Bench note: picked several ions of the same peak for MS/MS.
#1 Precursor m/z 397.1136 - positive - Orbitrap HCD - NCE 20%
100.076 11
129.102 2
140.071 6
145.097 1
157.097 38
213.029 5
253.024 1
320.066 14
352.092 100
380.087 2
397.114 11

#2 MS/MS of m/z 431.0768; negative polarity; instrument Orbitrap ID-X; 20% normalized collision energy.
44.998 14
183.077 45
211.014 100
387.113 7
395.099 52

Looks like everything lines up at 396.1063 from 397.1136 as [M+H]+, 396.1074 from 431.0768 as [M+Cl]- neutral.
formula: C17H18F2N4O3S
fragments: from the [M+Cl]- precursor, 395.099 C17H17F2N4O3S-; 211.014 C9H5F2N2S-
smiles: COC1CC(C(N)=O)N(CC(=O)Nc2nc(-c3ccc(F)c(F)c3)cs2)C1
